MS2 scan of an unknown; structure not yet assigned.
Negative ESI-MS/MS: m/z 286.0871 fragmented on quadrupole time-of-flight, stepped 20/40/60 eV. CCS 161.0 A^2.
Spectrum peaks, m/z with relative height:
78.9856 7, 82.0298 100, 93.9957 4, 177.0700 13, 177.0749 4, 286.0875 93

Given [M-H]-, one obtains M = 286.0871 + 1.0073 = 287.0944 Da.
Elemental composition C11H17N3O4S (+1.4 ppm, RDBE 5), picked from 40 formulas within 10 ppm.
Top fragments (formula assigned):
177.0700 C6H13N2O2S-, loss of C5H3NO2
93.9957 CH4NO2S-, loss of C10H12N2O2
82.0298 C4H4NO-, loss of C7H12N2O3S
78.9856 CH3O2S-, loss of C10H13N3O2
Assign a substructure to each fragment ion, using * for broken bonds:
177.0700 *N1CCCC(NS(C)(=O)=O)C1
93.9957 *NS(C)(=O)=O
82.0298 *c1cc(C)on1
78.9856 *S(C)(=O)=O
Note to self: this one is Cc1cc(C(=O)N2CCCC(NS(C)(=O)=O)C2)no1, C11H17N3O4S.
